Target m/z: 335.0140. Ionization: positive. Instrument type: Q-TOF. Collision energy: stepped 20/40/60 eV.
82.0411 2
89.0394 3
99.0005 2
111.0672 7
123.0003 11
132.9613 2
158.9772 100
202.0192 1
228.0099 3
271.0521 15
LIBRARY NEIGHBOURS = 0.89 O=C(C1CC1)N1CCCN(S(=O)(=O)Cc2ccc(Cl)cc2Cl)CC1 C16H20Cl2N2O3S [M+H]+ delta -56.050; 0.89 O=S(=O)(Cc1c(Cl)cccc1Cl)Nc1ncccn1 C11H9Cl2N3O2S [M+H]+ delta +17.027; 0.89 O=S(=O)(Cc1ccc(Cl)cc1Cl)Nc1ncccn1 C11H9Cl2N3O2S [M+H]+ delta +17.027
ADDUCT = [M+H]+
NEUTRAL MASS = 334.0058
FORMULA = C11H12Cl2N4O2S
FRAGMENTS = 123.0003 C7H4Cl+; 111.0672 C4H7N4+
SMILES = CN(Cc1nnc[nH]1)S(=O)(=O)Cc1ccc(Cl)c(Cl)c1
